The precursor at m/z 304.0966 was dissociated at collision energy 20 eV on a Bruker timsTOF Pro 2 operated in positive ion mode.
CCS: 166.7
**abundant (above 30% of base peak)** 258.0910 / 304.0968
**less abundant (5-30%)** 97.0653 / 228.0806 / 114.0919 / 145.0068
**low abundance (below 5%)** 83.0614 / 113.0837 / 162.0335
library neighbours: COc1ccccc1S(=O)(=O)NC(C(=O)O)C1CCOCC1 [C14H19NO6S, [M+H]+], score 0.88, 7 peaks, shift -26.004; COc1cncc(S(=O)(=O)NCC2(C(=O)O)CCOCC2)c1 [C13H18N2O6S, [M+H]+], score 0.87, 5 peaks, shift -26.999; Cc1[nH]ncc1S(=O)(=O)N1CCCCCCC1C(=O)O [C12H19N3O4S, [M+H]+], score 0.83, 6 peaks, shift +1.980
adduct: [M+H]+
neutral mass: 303.0889
formula: C11H17N3O5S
precursor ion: C11H18N3O5S+
neutral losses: CH2O2 (formic acid (or H2O + CO)) to 258.0910
smiles: Cn1nccc1S(=O)(=O)NC(C(=O)O)C1CCOCC1
